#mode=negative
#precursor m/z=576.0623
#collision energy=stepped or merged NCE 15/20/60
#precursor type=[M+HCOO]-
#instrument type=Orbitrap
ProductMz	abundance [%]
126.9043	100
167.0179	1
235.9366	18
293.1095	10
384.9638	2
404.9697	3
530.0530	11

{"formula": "C21H21F3IN3O2", "class": "Benzenoids > Benzene and substituted derivatives > Benzoic acids and derivatives", "groups": "amide, alcohol, secondary amine, aniline nitrogen, benzene ring, piperidine, aryl fluoride", "name": "Cobimetinib", "smiles": "O=C(c1ccc(F)c(F)c1Nc1ccc(I)cc1F)N1CC(O)(C2CCCCN2)C1"}
